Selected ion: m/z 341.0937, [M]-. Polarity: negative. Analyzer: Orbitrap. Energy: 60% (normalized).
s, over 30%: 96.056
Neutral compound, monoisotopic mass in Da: 341.0931
Which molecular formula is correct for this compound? C18H16ClN3O2
